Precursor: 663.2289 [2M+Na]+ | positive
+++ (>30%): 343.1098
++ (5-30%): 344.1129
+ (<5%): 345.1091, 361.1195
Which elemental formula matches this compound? C16H20N2O3S
Instrument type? Bruker timsTOF Pro 2
CE: 20/40/60 eV combined
CCS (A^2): 244.9
